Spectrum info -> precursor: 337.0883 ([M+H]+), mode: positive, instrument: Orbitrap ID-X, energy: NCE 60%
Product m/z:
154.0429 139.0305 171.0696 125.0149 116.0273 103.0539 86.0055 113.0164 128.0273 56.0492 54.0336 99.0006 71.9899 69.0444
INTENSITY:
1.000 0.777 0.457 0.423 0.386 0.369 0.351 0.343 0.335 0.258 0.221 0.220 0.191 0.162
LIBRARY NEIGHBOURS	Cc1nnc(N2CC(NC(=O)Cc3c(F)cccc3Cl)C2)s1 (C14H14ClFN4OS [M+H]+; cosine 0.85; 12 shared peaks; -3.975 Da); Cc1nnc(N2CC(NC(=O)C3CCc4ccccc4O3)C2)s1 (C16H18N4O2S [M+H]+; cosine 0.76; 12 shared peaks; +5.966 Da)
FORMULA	C15H17ClN4OS
FRAGMENTS	171.0696 C6H11N4S+; 154.0429 C6H8N3S+; 139.0305 C8H8Cl+
SMILES	Cc1nnc(N2CC(NC(=O)CCc3cccc(Cl)c3)C2)s1
